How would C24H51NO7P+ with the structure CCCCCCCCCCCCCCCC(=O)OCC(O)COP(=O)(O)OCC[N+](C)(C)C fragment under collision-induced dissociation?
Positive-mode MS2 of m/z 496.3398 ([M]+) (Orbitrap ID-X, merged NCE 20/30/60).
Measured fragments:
strong (>30%): 184.074 104.107 86.096
medium (5-30%): 496.341 125.000 60.081
weak (<5%): 478.330 71.073
